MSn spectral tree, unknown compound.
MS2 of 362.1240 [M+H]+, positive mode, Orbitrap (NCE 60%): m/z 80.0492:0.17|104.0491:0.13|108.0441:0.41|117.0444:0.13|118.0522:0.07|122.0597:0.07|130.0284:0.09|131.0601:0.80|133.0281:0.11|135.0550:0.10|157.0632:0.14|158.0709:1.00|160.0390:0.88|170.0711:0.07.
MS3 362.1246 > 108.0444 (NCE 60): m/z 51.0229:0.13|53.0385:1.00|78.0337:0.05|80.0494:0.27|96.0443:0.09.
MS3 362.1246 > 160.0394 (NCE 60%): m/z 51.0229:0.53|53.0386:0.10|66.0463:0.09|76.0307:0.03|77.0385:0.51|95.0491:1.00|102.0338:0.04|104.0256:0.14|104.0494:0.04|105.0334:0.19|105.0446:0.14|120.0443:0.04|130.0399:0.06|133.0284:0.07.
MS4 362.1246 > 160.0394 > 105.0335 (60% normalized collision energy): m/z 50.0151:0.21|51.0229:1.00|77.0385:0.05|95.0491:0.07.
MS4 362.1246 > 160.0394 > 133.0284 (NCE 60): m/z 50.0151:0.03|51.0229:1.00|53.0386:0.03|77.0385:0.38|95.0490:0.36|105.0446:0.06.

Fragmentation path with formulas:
C19H16N5O3+ -(C10H10N4O)-> C9H6NO2+ -(C2HNO)-> C7H5O+
C19H16N5O3+ -(C10H10N4O)-> C9H6NO2+ -(CHN)-> C8H5O2+
FORMULA: C19H15N5O3
SMILES: O=C(CN1C(=O)c2ccccc2C1=O)NCc1cccnc1-n1ccnc1
